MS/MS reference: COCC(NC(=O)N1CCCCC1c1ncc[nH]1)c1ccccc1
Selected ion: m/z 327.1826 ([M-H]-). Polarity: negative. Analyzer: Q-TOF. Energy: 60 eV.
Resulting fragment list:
big peaks [over 30%]: m/z 150.104
mid-size peaks [5 to 30%]: m/z 148.087 106.054 93.045 92.025 67.031
small peaks [up to 5%]: m/z 120.056 94.041
Ion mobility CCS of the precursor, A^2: 182.5
